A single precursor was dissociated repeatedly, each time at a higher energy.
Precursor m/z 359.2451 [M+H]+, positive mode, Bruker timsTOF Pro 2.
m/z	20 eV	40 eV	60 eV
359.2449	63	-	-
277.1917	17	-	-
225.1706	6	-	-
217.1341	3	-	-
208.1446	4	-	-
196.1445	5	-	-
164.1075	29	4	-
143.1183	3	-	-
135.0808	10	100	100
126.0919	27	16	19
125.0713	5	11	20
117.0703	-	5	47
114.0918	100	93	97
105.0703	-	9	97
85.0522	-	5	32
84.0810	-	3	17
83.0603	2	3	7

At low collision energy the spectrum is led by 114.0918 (C6H12NO+); at high energy, 135.0808 (C9H11O+) takes over.
Question: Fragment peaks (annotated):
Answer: 277.1917 C16H25N2O2+; 164.1075 C10H14NO+; 135.0808 C9H11O+; 126.0919 C7H12NO+; 125.0713 C6H9N2O+; 117.0703 C9H9+; 114.0918 C6H12NO+; 105.0703 C8H9+
Question: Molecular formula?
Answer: C20H30N4O2
Question: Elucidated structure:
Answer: CCN1CCOC(CNC(C)c2cccc(CO)c2)C1c1nccn1C
